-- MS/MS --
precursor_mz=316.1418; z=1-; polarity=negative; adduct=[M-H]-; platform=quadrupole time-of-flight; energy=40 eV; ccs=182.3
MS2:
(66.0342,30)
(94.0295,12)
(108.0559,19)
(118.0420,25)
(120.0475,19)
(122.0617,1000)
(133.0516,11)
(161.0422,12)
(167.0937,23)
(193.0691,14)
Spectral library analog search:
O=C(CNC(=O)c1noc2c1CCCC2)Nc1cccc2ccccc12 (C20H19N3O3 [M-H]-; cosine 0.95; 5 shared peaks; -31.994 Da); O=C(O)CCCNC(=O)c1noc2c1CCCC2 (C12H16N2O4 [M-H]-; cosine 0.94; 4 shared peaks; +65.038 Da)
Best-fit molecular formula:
C15H19N5O3
Q: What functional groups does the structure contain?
amide; methoxy; pyrrolidine
In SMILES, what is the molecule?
COC1CC(c2ncn[nH]2)N(C(=O)c2noc3c2CCCC3)C1
Proposed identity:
3-[(2S,4R)-4-methoxy-2-(1H-1,2,4-triazol-5-yl)pyrrolidine-1-carbonyl]-4,5,6,7-tetrahydro-1,2-benzoxazole
